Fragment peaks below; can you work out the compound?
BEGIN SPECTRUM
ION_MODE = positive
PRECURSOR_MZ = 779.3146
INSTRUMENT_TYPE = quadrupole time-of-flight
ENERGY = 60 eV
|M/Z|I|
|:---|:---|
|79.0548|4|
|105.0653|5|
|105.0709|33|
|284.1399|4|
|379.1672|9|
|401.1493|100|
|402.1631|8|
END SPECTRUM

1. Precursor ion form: [2M+Na]+
2. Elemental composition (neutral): C19H26N2O4S
3. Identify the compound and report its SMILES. CCN(C(=O)C1CC(=O)N(Cc2ccc(C)cc2)C1)C1CCS(=O)(=O)C1
